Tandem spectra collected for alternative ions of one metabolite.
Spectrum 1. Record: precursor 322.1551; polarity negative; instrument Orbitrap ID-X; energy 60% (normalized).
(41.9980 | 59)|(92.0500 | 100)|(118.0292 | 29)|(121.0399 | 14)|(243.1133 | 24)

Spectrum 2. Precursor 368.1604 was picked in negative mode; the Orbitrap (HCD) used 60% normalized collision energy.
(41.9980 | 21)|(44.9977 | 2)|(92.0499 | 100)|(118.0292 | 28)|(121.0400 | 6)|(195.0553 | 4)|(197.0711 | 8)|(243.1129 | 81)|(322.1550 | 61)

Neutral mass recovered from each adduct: 323.1624 from 322.1551 as [M-H]-, 323.1622 from 368.1604 as [M+HCOO]-.
FORMULA	C19H21N3O2
FRAGMENTS	from the [M+HCOO]- precursor, 322.1550 C19H20N3O2-, 243.1129 C14H15N2O2-, 118.0292 C7H4NO-, 92.0499 C6H6N-, 41.9980 CNO-
SMILES	O=C(Nc1cccc(C(=O)NC2CCCCC2)c1)c1cccnc1
